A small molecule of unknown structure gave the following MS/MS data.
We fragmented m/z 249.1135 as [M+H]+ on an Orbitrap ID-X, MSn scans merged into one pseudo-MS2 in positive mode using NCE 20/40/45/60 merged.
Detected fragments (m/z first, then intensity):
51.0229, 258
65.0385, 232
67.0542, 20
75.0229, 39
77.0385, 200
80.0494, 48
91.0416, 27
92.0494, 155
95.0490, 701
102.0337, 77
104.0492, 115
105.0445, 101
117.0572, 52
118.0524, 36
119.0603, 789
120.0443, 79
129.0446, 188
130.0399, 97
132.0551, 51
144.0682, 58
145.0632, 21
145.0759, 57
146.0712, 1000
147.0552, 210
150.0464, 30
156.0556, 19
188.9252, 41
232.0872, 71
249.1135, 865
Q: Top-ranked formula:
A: C15H12N4
Q: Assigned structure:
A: Cc1nc2ccccc2nc1N=Nc1ccccc1
